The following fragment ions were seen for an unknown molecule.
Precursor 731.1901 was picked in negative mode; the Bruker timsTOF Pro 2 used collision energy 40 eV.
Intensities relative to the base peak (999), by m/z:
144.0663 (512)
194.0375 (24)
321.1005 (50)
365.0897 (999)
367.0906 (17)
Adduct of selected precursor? [2M-H]-. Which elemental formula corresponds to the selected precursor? C34H37Cl2N4O10-. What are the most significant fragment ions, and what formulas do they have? 321.1005 C16H18ClN2O3-, 144.0663 C6H10NO3-. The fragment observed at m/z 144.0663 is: C6H10NO3-. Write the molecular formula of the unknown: C17H19ClN2O5. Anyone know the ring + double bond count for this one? 9. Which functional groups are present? carboxylic acid, amide, lactam, benzene ring, morpholine, aryl chloride. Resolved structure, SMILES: C(=O)(C1CCN(c2ccc(Cl)cc2)C1=O)N1CCOC(CC(=O)O)C1.
